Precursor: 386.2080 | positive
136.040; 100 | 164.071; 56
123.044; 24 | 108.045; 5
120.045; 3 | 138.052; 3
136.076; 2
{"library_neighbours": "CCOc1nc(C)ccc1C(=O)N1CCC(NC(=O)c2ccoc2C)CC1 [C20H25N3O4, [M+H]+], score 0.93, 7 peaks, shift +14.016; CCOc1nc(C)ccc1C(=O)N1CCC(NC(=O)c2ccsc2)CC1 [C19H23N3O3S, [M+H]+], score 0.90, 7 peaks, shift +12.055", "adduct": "[M+H]+", "formula": "C21H27N3O4", "name": "N-[1-(2-ethoxy-6-methylpyridine-3-carbonyl)piperidin-4-yl]-2,5-dimethylfuran-3-carboxamide", "smiles": "CCOc1nc(C)ccc1C(=O)N1CCC(NC(=O)c2cc(C)oc2C)CC1", "instrument": "Bruker timsTOF Pro 2", "collision_energy": "40 eV", "ccs": "201.2"}
